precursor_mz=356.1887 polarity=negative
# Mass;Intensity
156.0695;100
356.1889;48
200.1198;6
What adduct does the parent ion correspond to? [M-H]-. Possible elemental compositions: C12H32N5O3PS (-1.0 ppm), C22H23N5 (+1.8 ppm), C21H27NO4 (+5.5 ppm), C17H29FN3O2P (-6.1 ppm); 39 CHNOPSFCl formulas within 10 ppm. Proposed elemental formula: C22H23N5. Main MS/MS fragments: 200.1198 C12H14N3-; 156.0695 C10H8N2-. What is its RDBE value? 14. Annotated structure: Cc1ccc(C)c(-n2ncc(NC(c3ccccc3)c3ncc[nH]3)c2C)c1. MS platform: Bruker timsTOF Pro 2. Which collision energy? 20 eV. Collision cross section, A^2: 196.4.
